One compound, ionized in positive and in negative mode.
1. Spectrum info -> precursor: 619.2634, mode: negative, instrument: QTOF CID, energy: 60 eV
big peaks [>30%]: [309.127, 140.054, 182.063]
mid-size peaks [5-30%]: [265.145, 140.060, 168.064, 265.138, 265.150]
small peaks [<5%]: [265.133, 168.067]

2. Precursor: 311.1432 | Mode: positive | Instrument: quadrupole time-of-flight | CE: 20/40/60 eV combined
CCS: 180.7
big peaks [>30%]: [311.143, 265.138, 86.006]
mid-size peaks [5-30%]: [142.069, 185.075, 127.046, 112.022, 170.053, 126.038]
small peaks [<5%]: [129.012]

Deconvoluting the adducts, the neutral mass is 310.1353 from 619.2634 as [2M-H]-; 310.1359 from 311.1432 as [M+H]+.
Formula:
C15H22N2O3S
Assign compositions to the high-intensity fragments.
from the [M+H]+ precursor, 265.138 C14H21N2OS+; 185.075 C8H13N2OS+; 142.069 C7H12NS+; 127.046 C6H9NS+; 86.006 C3H4NS+
Candidate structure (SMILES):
O=C(NC1(C(=O)O)CCCCC1)c1cnc(C(C)(C)C)s1
